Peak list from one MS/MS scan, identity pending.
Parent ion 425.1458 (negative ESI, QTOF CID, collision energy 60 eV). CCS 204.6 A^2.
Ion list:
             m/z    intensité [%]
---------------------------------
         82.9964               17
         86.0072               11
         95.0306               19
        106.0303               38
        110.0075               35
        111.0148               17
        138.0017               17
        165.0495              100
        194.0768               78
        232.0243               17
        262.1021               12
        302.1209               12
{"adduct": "[M-H]-", "formula": "C22H23FN4O2S", "smiles": "Cc1cc(NC(=O)c2cccc(F)c2)sc1C(=O)N1CCCC(c2ccnn2C)C1"}
